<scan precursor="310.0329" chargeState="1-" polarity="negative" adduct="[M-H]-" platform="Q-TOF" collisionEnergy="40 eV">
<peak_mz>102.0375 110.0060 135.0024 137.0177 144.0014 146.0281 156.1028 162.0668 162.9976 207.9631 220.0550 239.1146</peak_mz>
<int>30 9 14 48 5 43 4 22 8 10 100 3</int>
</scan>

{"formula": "C12H13N3O3S2", "smiles": "O=C(Cc1cn2ccsc2n1)NC1(C(=O)O)CCSC1"}
